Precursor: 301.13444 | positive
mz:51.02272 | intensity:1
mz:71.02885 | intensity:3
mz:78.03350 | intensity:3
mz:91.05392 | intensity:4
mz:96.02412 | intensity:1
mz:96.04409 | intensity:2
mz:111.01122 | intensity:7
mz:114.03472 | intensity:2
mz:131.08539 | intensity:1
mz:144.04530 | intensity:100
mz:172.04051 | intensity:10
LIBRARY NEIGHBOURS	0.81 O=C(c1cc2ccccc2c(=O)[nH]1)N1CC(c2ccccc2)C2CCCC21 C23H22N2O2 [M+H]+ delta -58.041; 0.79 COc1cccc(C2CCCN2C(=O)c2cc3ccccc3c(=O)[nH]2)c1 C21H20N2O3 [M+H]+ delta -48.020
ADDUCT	[M+H]+
FORMULA	C17H17FN2O2
FRAGMENTS	111.01122 C5H2FNO+; 91.05392 C7H7+
DIAGNOSTIC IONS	91.05392 = benzyl/tropylium
SMILES	COc1cnc(C(=O)N2CCC(c3ccccc3)C2)c(F)c1
INSTRUMENT	Orbitrap ID-X
COLLISION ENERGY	60% (normalized)
